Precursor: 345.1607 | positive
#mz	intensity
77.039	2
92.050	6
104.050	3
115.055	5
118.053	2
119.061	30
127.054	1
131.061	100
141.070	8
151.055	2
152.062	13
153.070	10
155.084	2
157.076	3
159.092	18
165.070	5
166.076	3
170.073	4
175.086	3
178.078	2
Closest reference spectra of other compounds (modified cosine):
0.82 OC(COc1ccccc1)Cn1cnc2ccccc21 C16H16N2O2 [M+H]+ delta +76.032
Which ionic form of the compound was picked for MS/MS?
[M+H]+
Provide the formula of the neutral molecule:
C22H20N2O2
Structure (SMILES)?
OC(COc1ccc(-c2ccccc2)cc1)Cn1cnc2ccccc21
MS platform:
Bruker timsTOF Pro 2
Collision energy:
60 eV
Collision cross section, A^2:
189.8
